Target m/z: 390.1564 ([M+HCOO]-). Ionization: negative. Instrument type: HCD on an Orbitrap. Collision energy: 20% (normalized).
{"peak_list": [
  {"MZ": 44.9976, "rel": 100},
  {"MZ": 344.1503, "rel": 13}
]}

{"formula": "C19H23NO5", "smiles": "COc1ccc(CC(=O)NCC2(O)CCCc3occc32)cc1OC"}
